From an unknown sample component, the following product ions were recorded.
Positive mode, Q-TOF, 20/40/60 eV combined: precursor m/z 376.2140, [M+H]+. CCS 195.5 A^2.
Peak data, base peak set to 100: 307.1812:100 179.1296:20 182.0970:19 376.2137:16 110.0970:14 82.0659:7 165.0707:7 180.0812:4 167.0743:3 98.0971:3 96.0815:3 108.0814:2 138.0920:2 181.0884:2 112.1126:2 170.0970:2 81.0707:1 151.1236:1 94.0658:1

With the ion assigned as [M+H]+, the free molecule has mass 376.2140 - 1.0073 = 375.2067.
The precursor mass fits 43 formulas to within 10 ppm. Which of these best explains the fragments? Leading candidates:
C19H26FN5O2 -0.9 ppm, 100%
C22H25N5O +2.2 ppm, 100%
C14H29N7O3S +3.9 ppm, 86%
C21H29NO5 +5.7 ppm, 94%
Rather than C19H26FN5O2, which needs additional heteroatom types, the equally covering C22H25N5O is selected (+2.2 ppm, RDBE 13).
So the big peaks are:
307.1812 C20H23N2O+, loss of C2H3N3
182.0970 C13H12N+, loss of C9H14N4O
180.0812 C13H10N+, loss of C9H16N4O
179.1296 C9H15N4+, loss of C13H11NO
167.0743 C12H9N+, loss of C10H17N4O
110.0970 C7H12N+, loss of C15H14N4O
82.0659 C5H8N+, loss of C17H18N4O
Q: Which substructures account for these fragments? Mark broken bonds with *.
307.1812 *CC1CCN(CC(=O)Nc2ccccc2-c2ccccc2)CC1
179.1296 *CN1CCC(Cn2ccnn2)CC1
167.0743 *Nc1ccccc1-c1ccccc1
110.0970 *CC1CCN(C*)CC1
Identity: N-{[1,1'-biphenyl]-2-yl}-2-{4-[(1H-1,2,3-triazol-1-yl)methyl]piperidin-1-yl}acetamide, C22H25N5O, structure O=C(CN1CCC(Cn2ccnn2)CC1)Nc1ccccc1-c1ccccc1.
